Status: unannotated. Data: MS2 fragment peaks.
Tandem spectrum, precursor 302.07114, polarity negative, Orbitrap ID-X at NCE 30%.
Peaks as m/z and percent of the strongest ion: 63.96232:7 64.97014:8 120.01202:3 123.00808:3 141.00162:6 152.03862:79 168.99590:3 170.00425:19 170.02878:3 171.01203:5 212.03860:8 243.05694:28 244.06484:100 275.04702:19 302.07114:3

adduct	[M-H]-
formula	C12H17NO6S
smiles	COCCN(C)S(=O)(=O)c1ccc(C(=O)O)cc1OC
